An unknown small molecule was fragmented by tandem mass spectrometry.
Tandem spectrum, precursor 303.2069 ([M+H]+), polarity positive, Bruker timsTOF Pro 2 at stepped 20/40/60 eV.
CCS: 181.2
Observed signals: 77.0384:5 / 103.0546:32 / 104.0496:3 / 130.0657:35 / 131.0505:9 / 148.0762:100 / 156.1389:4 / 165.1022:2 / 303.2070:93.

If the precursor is [M+H]+, then M = 303.2069 - 1.0073 = 302.1996 Da.
11 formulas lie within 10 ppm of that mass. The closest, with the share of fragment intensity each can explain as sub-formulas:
C18H26N2O2 +0.6 ppm, 100%
C11H26N8S -1.6 ppm, 10%
C13H27ClN6 +3.5 ppm, 59%
C14H22N8 +9.5 ppm, 95%
The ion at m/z 131.0505 discriminates the candidates: C18H26N2O2 gives C9H7O+, while C14H22N8 offers no subformula.
Since C18H26N2O2 explains more fragment intensity than any rival, it was chosen (+0.6 ppm, RDBE 7).
Fragment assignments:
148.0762 C9H10NO+, loss of C9H17NO
131.0505 C9H7O+, loss of C9H20N2O
130.0657 C9H8N+, loss of C9H19NO2
103.0546 C8H7+, loss of C10H20N2O2
77.0384 C6H5+, loss of C12H22N2O2
Structure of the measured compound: 2-(2-methylcyclohexyl)-N-(2-oxo-1,2,5,6,7,8-hexahydroquinolin-5-yl)acetamide, C18H26N2O2, CC1CCCCC1CC(=O)NC1CCCc2[nH]c(=O)ccc21.
Without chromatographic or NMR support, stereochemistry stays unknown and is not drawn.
